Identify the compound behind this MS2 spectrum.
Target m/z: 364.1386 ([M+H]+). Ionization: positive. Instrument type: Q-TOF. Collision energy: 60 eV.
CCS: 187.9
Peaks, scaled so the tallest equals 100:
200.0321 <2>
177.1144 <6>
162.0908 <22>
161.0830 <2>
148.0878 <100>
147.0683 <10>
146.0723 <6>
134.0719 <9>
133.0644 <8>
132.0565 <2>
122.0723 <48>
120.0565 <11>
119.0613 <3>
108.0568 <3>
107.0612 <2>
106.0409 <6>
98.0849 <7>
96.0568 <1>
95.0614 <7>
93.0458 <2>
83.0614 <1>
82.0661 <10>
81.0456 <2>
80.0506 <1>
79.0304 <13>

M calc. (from [M+H]+): 364.1386 - 1.0073 = 363.1313 Da
Elemental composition C17H16F3N5O (+1.7 ppm, RDBE 11), picked from 85 formulas within 10 ppm.
Annotated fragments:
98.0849 C5H10N2+, loss of C12H7F3N3O
82.0661 C5H8N+, loss of C12H9F3N4O
Structural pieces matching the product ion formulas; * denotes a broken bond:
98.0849 *CN1CCN(*)CC1
ID: FC(F)(F)c1ccc2oc(CN3CCN(c4cnccn4)CC3)nc2c1  FORMULA: C17H16F3N5O
